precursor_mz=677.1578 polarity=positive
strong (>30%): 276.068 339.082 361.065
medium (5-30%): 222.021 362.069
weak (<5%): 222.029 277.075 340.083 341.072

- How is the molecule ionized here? [2M+H]+
- Formula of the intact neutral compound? C15H18N2O3S2
- Key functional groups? sulfonamide, benzene ring, thiazole
- Canonical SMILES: CCC(C)(NS(=O)(=O)c1ccc2c(c1)CCO2)c1nccs1
- Which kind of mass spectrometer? Bruker timsTOF Pro 2
- Which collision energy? 60 eV
- CCS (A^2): 259.8
